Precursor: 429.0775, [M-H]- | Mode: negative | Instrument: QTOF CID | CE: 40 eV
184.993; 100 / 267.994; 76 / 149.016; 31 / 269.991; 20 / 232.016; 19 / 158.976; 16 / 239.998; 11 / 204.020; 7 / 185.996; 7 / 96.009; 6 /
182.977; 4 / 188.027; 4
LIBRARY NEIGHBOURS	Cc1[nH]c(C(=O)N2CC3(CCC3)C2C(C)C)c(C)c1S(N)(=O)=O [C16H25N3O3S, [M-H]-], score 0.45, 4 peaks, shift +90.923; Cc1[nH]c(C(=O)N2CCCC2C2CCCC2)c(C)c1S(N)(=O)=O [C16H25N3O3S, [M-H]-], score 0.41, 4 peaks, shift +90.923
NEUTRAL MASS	430.0851
FORMULA	C22H20Cl2N2O3
FRAGMENTS	267.994 C12H8Cl2NO2-; 184.993 C9H7Cl2-; 149.016 C9H6Cl-
GROUPS	ester; amide; methoxy; benzene ring; indole; aryl chloride
SMILES	COC(=O)C(Cc1c[nH]c2ccccc12)NC(=O)C1CC1c1ccc(Cl)cc1Cl
